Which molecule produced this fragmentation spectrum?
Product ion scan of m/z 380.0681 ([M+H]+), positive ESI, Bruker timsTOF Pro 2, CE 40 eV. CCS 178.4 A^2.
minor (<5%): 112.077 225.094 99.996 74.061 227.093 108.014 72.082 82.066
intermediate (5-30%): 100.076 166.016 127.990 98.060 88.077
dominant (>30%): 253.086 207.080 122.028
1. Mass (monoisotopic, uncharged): 379.0605
2. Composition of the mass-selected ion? C13H19ClN3O6S+
3. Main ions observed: 253.086 C8H17N2O5S+; 207.080 C7H15N2O3S+; 122.028 C3H8NO2S+
4. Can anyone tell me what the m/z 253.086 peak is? C8H17N2O5S+
5. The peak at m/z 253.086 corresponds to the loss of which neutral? C5H2ClNO
6. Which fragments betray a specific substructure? 100.076 = methylene-morpholinium
7. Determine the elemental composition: C13H18ClN3O6S
8. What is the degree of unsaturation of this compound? 6
9. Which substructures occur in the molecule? carboxylic acid; amide; sulfonamide; morpholine; aryl chloride
10. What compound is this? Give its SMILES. CS(=O)(=O)N(CC(=O)O)CC1CN(C(=O)c2cc(Cl)c[nH]2)CCO1
